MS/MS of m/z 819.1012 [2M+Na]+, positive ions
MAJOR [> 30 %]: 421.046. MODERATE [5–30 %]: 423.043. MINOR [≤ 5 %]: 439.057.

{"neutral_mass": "398.0558", "formula": "C17H11ClF4N4O", "instrument": "Bruker timsTOF Pro 2", "collision_energy": "20/40/60 eV combined", "ccs": "271.1"}
